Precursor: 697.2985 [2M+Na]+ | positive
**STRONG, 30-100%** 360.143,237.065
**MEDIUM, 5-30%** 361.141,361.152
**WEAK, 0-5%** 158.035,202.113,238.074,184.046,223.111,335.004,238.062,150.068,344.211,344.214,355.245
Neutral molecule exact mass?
337.1539
What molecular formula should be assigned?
C18H19N5O2
Annotate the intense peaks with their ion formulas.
360.143 C18H19N5NaO2+
Give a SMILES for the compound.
CCc1ccccc1-n1cc(O)c(C(=O)N(C)Cc2cnccn2)n1
Exam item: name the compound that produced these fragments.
1-(2-ethylphenyl)-4-hydroxy-N-methyl-N-[(pyrazin-2-yl)methyl]-1H-pyrazole-3-carboxamide
Instrument:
Bruker timsTOF Pro 2
Which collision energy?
60 eV
Collision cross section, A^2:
262.8
